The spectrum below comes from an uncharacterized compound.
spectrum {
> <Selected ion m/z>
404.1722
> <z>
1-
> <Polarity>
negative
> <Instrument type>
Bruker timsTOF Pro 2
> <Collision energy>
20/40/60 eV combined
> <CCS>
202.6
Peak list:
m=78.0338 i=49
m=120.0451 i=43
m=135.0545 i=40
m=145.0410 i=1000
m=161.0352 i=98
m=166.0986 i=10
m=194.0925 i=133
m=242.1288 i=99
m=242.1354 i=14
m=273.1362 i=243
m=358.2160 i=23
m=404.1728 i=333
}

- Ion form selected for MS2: [M-H]-
- What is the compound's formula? C22H23N5O3
- Assigned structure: O=C(NCC(=O)N1CCCCCC1c1noc(-c2ccccc2)n1)c1cccnc1
